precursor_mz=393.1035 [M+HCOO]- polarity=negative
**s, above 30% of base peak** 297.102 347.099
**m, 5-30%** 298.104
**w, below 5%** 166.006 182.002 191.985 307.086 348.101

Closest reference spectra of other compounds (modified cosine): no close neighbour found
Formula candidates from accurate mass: C15H19ClF2N2O3 (+0.2 ppm), C10H25ClN4O3S2 (-1.0 ppm), C14H11F3N8 (-1.7 ppm), C8H22ClFN8S2 (-8.2 ppm), C12H23ClF2N2O3S (-9.5 ppm); 98 CHNOPSFCl formulas within 10 ppm
Deduce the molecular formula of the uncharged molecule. C15H19ClF2N2O3
Proposed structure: FC(F)Oc1ccc(Cl)cc1CNC(=O)N1CCOCC1CC
Instrument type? Bruker timsTOF Pro 2
CE: 20 eV
CCS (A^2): 183.7
